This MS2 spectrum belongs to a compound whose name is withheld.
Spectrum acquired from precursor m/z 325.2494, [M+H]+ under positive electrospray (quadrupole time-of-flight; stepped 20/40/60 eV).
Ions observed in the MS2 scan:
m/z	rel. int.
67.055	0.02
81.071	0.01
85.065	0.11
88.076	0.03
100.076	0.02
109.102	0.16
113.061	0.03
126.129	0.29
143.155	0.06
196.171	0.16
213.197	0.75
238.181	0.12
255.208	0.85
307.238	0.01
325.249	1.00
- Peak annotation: 255.208 C14H27N2O2+, 213.197 C12H25N2O+, 126.129 C8H16N+
- Peak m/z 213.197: C12H25N2O+
- Loss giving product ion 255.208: C4H6O
- Formula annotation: C18H32N2O3
- Proposed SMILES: CCCC(=O)NCC1CCC(CNC(=O)C2CCOCC2)CC1
